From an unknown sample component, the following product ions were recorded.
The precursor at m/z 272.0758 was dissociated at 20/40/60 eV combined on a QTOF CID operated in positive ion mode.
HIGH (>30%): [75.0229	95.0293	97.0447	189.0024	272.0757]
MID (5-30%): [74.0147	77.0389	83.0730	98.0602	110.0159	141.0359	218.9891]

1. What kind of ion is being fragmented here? [M+H-H2O]+
2. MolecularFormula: C12H16FNO4S
3. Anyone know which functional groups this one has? methoxy; sulfonamide; benzene ring; aryl fluoride
4. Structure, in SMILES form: COc1ccc(F)cc1S(=O)(=O)NCC1CCCO1
